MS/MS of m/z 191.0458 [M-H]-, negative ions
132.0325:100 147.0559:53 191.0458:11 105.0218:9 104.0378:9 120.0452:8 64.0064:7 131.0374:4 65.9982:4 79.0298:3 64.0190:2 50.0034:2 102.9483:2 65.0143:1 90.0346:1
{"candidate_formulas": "C7H10F2N2S (-1.0 ppm), C9H8N2O3 (-2.2 ppm)", "formula": "C9H8N2O3", "fragments": "147.0559 C8H7N2O-; 132.0325 C7H4N2O-; 104.0378 C6H4N2-", "groups": "carboxylic acid; phenol; benzene ring; pyrazole", "smiles": "C(=O)(O)c1cc(O)c2cnn(C)c2c1", "instrument": "Orbitrap ID-X, MSn scans merged into one pseudo-MS2", "collision_energy": "NCE 20/30/40/60 merged"}
